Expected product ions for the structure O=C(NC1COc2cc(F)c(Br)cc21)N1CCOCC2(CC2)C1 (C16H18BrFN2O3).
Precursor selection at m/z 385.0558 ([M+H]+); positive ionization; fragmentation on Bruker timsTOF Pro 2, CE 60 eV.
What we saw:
136.032 100, 100.076 22, 128.107 13, 108.038 12, 82.065 8, 87.055 8, 67.054 8, 84.081 6, 110.097 5, 188.955 5, 80.050 4, 186.955 3, 95.073 3, 108.080 3, 72.081 2, 70.065 2, 94.065 2
CCS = 177.2
